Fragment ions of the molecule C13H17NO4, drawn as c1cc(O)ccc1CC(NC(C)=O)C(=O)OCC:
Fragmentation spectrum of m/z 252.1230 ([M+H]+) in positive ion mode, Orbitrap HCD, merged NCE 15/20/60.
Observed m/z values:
• 210.112 → 0.20 <C11H16NO3+>
• 206.081 → 0.12 <C11H12NO3+>
• 193.086 → 0.09 <C11H13O3+>
• 178.086 → 1.00 <C10H12NO2+>
• 136.076 → 0.82 <C8H10NO+>
• 119.049 → 0.33 <C8H7O+>
• 91.054 → 0.67 <C7H7+>
• 43.018 → 0.03 <C2H3O+>
